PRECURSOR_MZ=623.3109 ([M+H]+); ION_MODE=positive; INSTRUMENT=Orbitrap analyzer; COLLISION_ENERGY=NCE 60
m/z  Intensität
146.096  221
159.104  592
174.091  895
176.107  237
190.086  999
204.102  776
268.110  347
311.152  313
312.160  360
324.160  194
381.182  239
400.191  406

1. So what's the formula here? C38H42N2O6
2. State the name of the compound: Cycleanine
3. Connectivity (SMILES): COc1cc2c3c(c1OC)Oc1ccc(cc1)CC1c4c(cc(OC)c(OC)c4Oc4ccc(cc4)CC3N(C)CC2)CCN1C
